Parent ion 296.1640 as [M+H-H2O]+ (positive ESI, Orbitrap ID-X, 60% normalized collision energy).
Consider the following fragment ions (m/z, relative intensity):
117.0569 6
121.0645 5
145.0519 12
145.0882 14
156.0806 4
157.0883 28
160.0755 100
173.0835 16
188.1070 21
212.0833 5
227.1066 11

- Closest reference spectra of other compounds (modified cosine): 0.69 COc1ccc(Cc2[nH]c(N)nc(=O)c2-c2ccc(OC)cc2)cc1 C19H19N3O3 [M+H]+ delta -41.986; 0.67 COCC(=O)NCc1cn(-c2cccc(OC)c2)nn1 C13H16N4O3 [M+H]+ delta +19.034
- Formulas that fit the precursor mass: C11H27N3O5S (+0.5 ppm), C17H25F2NS (-0.9 ppm), C19H23NO3 (-1.6 ppm), C12H23N7OS (-3.8 ppm); 15 CHNOPSFCl formulas within 5 ppm
- So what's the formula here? C19H23NO3
- Compound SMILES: COc1ccc(C(O)(c2ccc(OC)cc2)C2CCCN2)cc1
